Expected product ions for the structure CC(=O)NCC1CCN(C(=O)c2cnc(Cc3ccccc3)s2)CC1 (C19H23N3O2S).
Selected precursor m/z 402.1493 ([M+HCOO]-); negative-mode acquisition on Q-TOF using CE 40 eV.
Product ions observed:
# Abundant (> 30 %)
222.125 356.144
# Less abundant (5–30 %)
322.141 357.143
